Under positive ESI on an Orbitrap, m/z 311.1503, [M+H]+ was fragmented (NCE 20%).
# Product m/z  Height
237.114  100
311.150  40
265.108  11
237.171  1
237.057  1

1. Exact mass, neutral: 310.1430
2. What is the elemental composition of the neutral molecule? C17H18N4O2
3. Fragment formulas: 265.108 C15H13N4O+, 237.114 C14H13N4+
4. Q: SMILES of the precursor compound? CCOC(C(=O)Nc1cnc2n[nH]c(C)c2c1)c1ccccc1
